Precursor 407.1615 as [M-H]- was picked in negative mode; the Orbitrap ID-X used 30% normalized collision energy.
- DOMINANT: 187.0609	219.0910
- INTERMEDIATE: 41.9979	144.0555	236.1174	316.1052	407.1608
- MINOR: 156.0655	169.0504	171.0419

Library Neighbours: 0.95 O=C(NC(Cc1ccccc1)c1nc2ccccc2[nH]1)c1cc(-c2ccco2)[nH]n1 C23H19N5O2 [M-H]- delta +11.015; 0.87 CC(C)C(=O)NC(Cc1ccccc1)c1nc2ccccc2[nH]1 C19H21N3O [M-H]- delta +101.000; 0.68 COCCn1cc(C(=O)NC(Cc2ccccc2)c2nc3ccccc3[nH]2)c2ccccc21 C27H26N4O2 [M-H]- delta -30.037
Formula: C24H20N6O
Fragments: 219.0910 C15H11N2-; 187.0609 C9H7N4O-; 144.0555 C8H6N3-
Diagnostic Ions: 41.9979 = cyanate
Smiles: O=C(NC(Cc1ccccc1)c1nc2ccccc2[nH]1)c1cc(-c2ccccn2)n[nH]1
